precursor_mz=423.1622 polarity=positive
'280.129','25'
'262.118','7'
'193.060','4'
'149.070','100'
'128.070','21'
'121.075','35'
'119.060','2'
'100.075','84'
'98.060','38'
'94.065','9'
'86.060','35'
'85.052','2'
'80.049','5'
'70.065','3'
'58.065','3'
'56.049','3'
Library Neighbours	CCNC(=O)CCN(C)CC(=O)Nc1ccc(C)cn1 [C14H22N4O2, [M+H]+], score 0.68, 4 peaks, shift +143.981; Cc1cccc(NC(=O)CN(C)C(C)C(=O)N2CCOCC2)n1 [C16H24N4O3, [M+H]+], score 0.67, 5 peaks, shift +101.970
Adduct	[M+H]+
Candidate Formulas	C15H30ClF2N2O5P (+0.1 ppm), C26H19FN4O (+1.5 ppm), C16H32ClFO7S (+1.9 ppm), C10H25ClF2N10O2S (+2.4 ppm), C20H21F3N4O3 (-3.9 ppm); 96 CHNOPSFCl formulas within 5 ppm
Formula	C20H21F3N4O3
Rdbe	11
Smiles	O=C(Cn1nc(C(=O)N2CCOCC2)cc1C1CC1)Nc1cccc(C(F)(F)F)c1
Instrument	Orbitrap ID-X
Collision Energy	NCE 60
